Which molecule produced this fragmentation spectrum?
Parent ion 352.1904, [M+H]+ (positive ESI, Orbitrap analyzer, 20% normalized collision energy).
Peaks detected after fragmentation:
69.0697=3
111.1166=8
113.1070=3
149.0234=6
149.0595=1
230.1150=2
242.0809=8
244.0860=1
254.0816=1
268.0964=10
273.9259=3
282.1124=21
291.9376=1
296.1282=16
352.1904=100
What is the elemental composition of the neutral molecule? C22H25NO3. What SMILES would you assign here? CC1(C)CCC(C)(C)c2cc(NC(=O)c3ccc(C(=O)O)cc3)ccc21. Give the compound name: Tamibarotene.
